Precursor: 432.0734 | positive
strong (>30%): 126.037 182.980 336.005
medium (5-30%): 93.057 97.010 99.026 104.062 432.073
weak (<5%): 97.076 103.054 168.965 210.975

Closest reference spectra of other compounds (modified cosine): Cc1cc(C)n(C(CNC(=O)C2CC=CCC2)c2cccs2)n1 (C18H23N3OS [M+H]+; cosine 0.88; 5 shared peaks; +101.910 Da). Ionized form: [M+H]+. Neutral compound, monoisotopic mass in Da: 431.0667. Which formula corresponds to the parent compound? C20H22BrN3OS. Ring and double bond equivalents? 11. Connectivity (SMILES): Cc1cc(C)n(C(CNC(=O)CCc2ccccc2Br)c2cccs2)n1. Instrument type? Orbitrap ID-X. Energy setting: stepped or merged NCE 15/20/60.
